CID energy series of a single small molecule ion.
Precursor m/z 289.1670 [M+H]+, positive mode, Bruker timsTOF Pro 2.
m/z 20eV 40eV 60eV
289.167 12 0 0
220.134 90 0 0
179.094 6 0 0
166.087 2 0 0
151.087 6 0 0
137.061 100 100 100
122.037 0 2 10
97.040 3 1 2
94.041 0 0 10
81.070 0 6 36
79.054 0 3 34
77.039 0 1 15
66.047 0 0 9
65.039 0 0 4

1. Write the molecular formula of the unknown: C15H20N4O2
2. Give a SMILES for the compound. CCc1oc(C(=O)N2CCC(n3ccnn3)CC2)cc1C
3. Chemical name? 1-(5-ethyl-4-methylfuran-2-carbonyl)-4-(1H-1,2,3-triazol-1-yl)piperidine
